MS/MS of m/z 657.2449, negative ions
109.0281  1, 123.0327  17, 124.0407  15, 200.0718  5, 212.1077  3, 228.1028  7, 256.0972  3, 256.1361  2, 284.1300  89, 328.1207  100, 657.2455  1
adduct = [2M-H]-
formula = C18H19NO5
fragments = 328.1207 C18H18NO5-, 284.1300 C17H18NO3-, 228.1028 C14H14NO2-, 124.0407 C6H6NO2-, 123.0327 C6H5NO2-
smiles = Cc1cc(C(=O)NC2CCOc3c2ccc(C)c3C)oc1C(=O)O
name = 5-{[(4S)-7,8-dimethyl-3,4-dihydro-2H-1-benzopyran-4-yl]carbamoyl}-3-methylfuran-2-carboxylic acid
instrument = Bruker timsTOF Pro 2
collision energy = 20/40/60 eV combined
ccs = 246.4
